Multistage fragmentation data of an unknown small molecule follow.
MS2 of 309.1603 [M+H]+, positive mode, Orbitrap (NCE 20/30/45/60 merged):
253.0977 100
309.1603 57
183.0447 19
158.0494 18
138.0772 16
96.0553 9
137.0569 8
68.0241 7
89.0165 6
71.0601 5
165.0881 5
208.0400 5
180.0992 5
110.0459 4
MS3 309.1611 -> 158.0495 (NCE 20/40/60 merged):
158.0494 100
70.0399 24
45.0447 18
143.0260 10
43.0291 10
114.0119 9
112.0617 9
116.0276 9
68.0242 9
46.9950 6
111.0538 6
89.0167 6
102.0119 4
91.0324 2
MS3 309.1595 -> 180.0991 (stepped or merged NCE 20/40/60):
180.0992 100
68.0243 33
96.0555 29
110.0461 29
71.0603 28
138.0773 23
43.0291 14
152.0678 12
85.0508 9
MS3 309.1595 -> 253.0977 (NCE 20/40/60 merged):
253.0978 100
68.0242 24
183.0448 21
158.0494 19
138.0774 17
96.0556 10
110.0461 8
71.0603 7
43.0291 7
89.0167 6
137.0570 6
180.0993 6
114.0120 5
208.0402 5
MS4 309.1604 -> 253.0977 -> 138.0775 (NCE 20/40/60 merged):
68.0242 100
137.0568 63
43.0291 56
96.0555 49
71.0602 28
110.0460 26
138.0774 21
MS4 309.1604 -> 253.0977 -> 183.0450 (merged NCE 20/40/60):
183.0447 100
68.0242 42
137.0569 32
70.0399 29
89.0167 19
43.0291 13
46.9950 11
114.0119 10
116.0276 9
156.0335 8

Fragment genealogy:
C12H21N8S+ -(C4H8)-> C8H13N8S+ -(C3H5N3S)-> C5H8N5+
Formula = C12H20N8S
Smiles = CCNc1nc(NC(C)(C)C)nc(-n2cnc(SC)n2)n1
Name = N2-TERT-BUTYL-N4-ETHYL-6-[3-(METHYLSULFANYL)-1H-1,2,4-TRIAZOL-1-YL]-1,3,5-TRIAZINE-2,4-DIAMINE
